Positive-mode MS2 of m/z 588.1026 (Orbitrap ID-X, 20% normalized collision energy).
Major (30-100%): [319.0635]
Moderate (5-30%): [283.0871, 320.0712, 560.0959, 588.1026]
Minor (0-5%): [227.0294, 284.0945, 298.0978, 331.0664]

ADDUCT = [M+H]+
NEUTRAL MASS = 587.0948
CANDIDATE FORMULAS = C28H16ClF6N5O (+1.0 ppm), C14H25ClF3N9O7S2 (-1.0 ppm), C28H22Cl2F3N5S (+4.8 ppm); 411 CHNOPSFCl formulas within 5 ppm
FORMULA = C28H16ClF6N5O
PRECURSOR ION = C28H17ClF6N5O+
SMILES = c1ccc(C(=O)c2ccccc2Cl)c(-c2nnn(Cc3cc(C(F)(F)F)cc(C(F)(F)F)c3)c2-c2ccncc2)n1
NAME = Tradipitant
